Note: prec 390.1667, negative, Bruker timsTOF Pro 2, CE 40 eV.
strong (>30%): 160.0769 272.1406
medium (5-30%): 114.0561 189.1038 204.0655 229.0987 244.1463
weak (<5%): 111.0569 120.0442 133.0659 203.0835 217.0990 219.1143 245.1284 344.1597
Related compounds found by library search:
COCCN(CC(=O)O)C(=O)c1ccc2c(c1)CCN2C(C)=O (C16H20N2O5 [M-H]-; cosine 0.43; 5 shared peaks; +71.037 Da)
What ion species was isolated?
[M+HCOO]-
Elemental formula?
C18H23N3O4
Which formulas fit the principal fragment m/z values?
272.1406 C15H18N3O2-; 189.1038 C11H13N2O-; 160.0769 C10H10NO-
Fragment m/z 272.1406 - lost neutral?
C4H6O4
Structure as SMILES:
CC(O)C(=O)N1CCN(C(=O)c2ccc(C(=O)NC3CC3)cc2)CC1
